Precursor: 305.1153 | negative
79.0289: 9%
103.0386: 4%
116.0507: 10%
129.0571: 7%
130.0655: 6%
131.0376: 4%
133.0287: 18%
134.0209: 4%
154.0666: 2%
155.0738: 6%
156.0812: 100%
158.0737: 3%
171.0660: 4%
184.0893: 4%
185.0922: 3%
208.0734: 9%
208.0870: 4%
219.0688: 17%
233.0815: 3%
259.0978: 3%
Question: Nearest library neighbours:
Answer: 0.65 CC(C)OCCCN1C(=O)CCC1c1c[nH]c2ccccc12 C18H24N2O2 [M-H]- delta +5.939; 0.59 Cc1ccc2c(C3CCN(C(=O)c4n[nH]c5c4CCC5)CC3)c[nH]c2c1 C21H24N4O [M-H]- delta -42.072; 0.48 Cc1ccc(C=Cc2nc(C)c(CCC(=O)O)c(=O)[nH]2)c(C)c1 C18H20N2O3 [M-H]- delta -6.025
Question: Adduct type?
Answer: [M-H]-
Question: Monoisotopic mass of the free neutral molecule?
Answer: 306.1229
Question: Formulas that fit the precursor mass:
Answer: C16H14N6O (-1.1 ppm), C21H16F2 (+1.9 ppm), C11H22F3O4P (+5.9 ppm), C8H21ClF2N6S (+6.8 ppm); 41 CHNOPSFCl formulas within 10 ppm
Question: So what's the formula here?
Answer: C16H14N6O
Question: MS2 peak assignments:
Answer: 171.0660 C9H7N4-; 131.0376 C6H3N4-; 79.0289 C4H3N2-
Question: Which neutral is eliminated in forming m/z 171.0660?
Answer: C7H6N2O
Question: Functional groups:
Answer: amide; benzene ring; pyrimidine
Question: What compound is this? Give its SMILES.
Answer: O=C(Nc1cncnc1)c1nnn(-c2ccccc2)c1C1CC1
Question: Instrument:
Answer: Bruker timsTOF Pro 2
Question: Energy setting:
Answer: 40 eV
Question: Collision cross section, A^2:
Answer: 189.6
